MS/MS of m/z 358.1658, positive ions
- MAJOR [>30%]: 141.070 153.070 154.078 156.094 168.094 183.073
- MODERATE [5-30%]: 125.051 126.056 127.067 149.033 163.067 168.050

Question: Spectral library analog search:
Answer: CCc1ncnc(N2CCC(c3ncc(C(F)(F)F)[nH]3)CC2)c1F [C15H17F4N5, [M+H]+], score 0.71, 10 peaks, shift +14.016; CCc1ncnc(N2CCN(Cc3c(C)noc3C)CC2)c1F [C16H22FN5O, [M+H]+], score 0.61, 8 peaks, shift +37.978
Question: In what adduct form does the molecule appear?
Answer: [M+H]+
Question: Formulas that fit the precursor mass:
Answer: C13H23N7O3S (+0.6 ppm), C16H19F4N5 (+2.4 ppm), C15H24ClN5O3 (+4.9 ppm), C13H28NO8P (+9.2 ppm); 55 CHNOPSFCl formulas within 10 ppm
Question: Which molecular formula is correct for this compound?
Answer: C16H19F4N5
Question: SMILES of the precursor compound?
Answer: CCc1ncnc(N(C)CC2CCc3nc(C(F)(F)F)cn3C2)c1F
Question: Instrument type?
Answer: Bruker timsTOF Pro 2
Question: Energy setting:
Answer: 60 eV
Question: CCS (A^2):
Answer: 168.2
